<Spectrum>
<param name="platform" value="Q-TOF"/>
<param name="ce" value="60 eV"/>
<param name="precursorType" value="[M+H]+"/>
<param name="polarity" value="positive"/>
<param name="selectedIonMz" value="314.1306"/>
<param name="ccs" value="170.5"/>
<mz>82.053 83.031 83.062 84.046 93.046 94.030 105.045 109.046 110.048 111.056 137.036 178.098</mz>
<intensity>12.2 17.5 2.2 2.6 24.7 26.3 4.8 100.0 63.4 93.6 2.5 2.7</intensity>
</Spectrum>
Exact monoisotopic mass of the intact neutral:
313.1227
Parent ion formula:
C17H17FN3O2+
Base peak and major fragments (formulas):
109.046 C7H6F+; 82.053 C4H6N2+
What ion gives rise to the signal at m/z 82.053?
C4H6N2+
Loss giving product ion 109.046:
C10H11N3O2
Diagnostic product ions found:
109.046 = fluorobenzyl
Formula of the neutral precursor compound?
C17H16FN3O2
Rings/DBs:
11
Identify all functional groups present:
amide; nitrile; benzene ring; pyridine; aryl fluoride
Translate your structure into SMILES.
N#CCCCOc1cccnc1NC(=O)Cc1cccc(F)c1
